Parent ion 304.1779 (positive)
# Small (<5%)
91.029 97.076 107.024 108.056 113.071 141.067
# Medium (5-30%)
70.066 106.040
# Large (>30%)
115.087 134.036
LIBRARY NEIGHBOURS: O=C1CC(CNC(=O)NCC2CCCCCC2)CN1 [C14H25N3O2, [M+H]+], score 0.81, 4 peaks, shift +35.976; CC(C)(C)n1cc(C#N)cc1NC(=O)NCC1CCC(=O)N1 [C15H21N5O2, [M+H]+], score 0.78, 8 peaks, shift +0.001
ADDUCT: [M+H]+
NEUTRAL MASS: 303.1695
FORMULA: C15H21N5O2
RDBE: 8
SMILES: CC(C)(C)n1cc(C#N)cc1NC(=O)NC1CCCNC1=O
INSTRUMENT: Bruker timsTOF Pro 2
COLLISION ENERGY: 40 eV
CCS: 178.3
